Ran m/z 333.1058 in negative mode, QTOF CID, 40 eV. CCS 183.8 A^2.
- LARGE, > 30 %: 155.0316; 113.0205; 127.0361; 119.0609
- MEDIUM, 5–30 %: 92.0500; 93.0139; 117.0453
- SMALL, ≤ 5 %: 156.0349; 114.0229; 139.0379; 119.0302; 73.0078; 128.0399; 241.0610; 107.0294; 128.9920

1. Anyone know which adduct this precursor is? [M-H]-
2. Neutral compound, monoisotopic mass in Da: 334.1129
3. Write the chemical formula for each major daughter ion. 155.0316 C8H5F2O-, 139.0379 C8H5F2-, 127.0361 C7H5F2-, 119.0609 C7H7N2-, 117.0453 C7H5N2-, 113.0205 C6H3F2-, 93.0139 C6H2F-, 92.0500 C6H6N-
4. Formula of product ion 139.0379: C8H5F2-
5. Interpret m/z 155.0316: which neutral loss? C9H10N2O2
6. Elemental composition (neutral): C17H16F2N2O3
7. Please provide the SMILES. C1CN(Cc2ncccc2C(=O)O)CC(c2ccc(F)c(F)c2)O1
